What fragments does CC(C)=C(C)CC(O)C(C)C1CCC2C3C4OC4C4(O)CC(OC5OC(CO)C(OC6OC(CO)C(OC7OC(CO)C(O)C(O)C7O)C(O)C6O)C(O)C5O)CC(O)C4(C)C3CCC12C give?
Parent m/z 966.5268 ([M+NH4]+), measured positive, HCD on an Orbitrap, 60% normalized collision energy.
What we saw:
195.1171:29 183.1168:29 173.0963:46 169.1009:31 159.1165:33 157.1012:43 155.0854:62 145.1011:43 143.0854:32 109.1009:35 107.0853:31 105.0697:52 95.0853:100[C7H11+] 93.0696:36[C7H9+] 91.0539:34 85.0281:79[C4H5O2+] 83.0854:51[C6H11+] 81.0697:53[C6H9+] 69.0696:26[C5H9+] 67.0540:27[C5H7+]
